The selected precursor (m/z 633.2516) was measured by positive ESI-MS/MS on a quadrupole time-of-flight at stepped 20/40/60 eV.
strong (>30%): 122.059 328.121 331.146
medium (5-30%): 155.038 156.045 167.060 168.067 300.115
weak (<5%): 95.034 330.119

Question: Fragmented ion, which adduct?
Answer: [2M+Na]+
Question: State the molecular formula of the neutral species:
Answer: C14H19N5OS
Question: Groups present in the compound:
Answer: amide, thioether, benzene ring
Question: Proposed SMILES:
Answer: Cc1cccc(C)c1-n1nnnc1SC(C)C(=O)N(C)C
